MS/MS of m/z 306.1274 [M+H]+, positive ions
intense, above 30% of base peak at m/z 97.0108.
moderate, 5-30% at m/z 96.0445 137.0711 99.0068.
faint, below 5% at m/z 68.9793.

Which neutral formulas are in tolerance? C15H19N3O2S (+1.1 ppm), C12H23ClF3NS (+3.1 ppm), C10H19F4N3OS (+5.3 ppm), C8H19F3N5O2P (-8.9 ppm), C11H15N9S (+9.9 ppm); 40 CHNOPSFCl formulas within 10 ppm
Based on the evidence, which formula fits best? C15H19N3O2S
For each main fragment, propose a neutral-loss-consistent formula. 137.0711 C7H9N2O+; 97.0108 C5H5S+; 96.0445 C5H6NO+
Give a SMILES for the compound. CCN(Cc1cccs1)C(=O)Cc1c(C)nc(C)[nH]c1=O
Best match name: 2-(2,4-dimethyl-6-oxo-1,6-dihydropyrimidin-5-yl)-N-ethyl-N-[(thiophen-2-yl)methyl]acetamide
Instrument: Bruker timsTOF Pro 2
Collision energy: 60 eV
Collision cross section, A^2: 168.1
